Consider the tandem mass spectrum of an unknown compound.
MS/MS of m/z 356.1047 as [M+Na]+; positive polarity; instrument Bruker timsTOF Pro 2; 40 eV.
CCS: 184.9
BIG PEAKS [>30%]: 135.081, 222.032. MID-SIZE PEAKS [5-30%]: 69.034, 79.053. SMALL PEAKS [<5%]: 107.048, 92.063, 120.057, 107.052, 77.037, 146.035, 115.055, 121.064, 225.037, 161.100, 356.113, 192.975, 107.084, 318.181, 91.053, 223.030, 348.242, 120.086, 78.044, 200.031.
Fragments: 135.081 C9H11O+, 107.048 C7H7O+, 92.063 C7H8+, 79.053 C6H7+, 77.037 C6H5+, 69.034 C4H5O+
Formula: C16H19N3O3S
Rdbe: 9
Groups: amide; furan; thiazole
Name: 2-acetamido-N-methyl-N-{[5-(2-methylcyclopropyl)furan-2-yl]methyl}-1,3-thiazole-4-carboxamide
Smiles: CC(=O)Nc1nc(C(=O)N(C)Cc2ccc(C3CC3C)o2)cs1
